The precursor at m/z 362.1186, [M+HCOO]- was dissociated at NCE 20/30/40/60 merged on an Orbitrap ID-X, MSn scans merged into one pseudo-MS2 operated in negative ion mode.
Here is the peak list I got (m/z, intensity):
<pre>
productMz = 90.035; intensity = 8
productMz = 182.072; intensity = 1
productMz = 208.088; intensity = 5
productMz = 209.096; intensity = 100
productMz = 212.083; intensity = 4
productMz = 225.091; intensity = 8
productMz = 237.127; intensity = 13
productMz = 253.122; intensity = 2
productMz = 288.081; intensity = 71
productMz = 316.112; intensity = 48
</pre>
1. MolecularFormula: C16H19N3O2S
2. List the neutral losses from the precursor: CH2O2 (formic acid from the adduct) to 316.112
3. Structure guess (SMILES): Cc1nc(Nc2ccc(S(C)(=O)=O)cc2)cc(C2CCC2)n1
